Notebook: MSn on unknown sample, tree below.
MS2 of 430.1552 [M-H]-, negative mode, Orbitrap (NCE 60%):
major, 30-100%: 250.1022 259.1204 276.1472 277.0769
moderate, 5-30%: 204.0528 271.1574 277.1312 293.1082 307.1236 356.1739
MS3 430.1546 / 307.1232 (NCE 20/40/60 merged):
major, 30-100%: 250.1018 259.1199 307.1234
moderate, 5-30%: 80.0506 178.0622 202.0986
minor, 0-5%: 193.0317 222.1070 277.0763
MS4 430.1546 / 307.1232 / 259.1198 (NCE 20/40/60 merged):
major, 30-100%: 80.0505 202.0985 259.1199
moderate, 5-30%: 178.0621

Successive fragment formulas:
C20H24N5O4S-, minus C6H5NO2 gives C14H19N4O2S-, minus CH4S gives C13H15N4O2-
Formula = C20H25N5O4S
Smiles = Cn1c(=O)c2c(SCC(=O)NCc3ccco3)nc(CC(C)(C)C)nc2n(C)c1=O
